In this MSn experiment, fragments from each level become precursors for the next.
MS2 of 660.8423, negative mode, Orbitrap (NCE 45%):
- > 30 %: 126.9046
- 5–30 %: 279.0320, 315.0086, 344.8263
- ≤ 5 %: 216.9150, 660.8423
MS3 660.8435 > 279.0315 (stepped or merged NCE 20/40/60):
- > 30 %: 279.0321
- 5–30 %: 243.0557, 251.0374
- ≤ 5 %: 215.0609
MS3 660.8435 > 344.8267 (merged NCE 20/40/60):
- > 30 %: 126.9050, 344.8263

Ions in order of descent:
C22H13Cl2I2N2O2- -(C6H5ClI2O)-> C16H8ClN2O-
C22H13Cl2I2N2O2- -(C16H10Cl2N2O)-> C6H3I2O-
ADDUCT	[M-H]-
FORMULA	C22H14Cl2I2N2O2
CLASS	Diphenylacetonitriles
SMILES	Cc1cc(C(C#N)c2ccc(Cl)cc2)c(Cl)cc1NC(=O)c1cc(I)cc(I)c1O
NAME	Closantel
